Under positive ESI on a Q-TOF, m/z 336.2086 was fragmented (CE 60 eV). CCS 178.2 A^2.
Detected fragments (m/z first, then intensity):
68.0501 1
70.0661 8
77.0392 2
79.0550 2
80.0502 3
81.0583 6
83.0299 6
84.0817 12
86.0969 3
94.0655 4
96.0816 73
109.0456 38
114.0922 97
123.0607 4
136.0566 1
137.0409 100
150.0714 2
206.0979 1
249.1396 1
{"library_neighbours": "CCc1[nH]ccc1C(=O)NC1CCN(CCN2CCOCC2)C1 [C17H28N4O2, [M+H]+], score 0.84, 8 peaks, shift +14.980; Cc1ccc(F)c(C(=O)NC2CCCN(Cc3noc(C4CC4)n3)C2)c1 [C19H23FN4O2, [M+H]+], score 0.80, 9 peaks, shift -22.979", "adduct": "[M+H]+", "formula": "C18H26FN3O2", "fragments": "137.0409 C8H6FO+; 114.0922 C6H12NO+; 109.0456 C7H6F+; 96.0816 C6H10N+; 94.0655 C6H8N+; 84.0817 C5H10N+; 81.0583 C5H7N+; 70.0661 C4H8N+", "diagnostic_ions": "109.0456 = fluorobenzyl, 70.0661 = pyrrolinium (proline/pyrrolidine immonium)", "groups": "amide; tertiary amine; benzene ring; morpholine; pyrrolidine; aryl fluoride", "smiles": "Cc1ccc(F)c(C(=O)NC2CCN(CCN3CCOCC3)C2)c1"}
